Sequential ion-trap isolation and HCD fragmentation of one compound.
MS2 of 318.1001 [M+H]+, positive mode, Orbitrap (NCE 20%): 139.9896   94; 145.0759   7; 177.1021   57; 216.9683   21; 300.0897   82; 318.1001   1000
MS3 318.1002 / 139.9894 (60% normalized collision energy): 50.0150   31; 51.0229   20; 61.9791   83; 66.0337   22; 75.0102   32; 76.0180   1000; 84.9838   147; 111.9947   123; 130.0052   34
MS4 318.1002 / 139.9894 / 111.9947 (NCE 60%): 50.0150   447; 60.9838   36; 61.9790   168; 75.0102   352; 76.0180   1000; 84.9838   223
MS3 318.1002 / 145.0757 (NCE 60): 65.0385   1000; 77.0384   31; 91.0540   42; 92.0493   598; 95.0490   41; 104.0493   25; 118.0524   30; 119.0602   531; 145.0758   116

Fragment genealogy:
C16H17ClN3O2+, minus C10H14N2O gives C6H3ClNO+, minus CO gives C5H3ClN+
C16H17ClN3O2+, minus C7H8ClNO2 gives C9H9N2+
1. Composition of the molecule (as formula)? C16H16ClN3O2
2. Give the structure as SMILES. O=C(Nc1ccccc1N1CCOCC1)c1cccnc1Cl
